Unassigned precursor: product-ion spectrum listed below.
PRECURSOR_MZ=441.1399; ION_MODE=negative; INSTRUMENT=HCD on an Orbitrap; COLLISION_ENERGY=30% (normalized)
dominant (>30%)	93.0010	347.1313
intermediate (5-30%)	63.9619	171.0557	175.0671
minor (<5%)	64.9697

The [M-H]- assignment implies a neutral mass of 441.1399 + 1.0073 = 442.1472 Da.
Candidates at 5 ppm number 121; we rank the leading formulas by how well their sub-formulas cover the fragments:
C12H21F3N10O3S +0.2 ppm, 100%
C14H24F6N4O3S -0.3 ppm, 100%
C15H31N4O5PS2 -0.4 ppm, 100%
C22H23FN4O3S -0.7 ppm, 100%
Spectrum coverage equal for C22H23FN4O3S and C12H21F3N10O3S. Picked C22H23FN4O3S, -0.7 ppm, RDBE 13.
Peak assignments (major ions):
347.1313 C20H16FN4O-, loss of C2H6O2S
93.0010 C2H5O2S-, loss of C20H17FN4O
63.9619 O2S-, loss of C22H22FN4O
The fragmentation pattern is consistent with CCS(=O)(=O)N1CCCc2cc(NC(=O)c3cc(-c4ccc(F)cc4)nn3C)ccc21, formula C22H23FN4O3S.
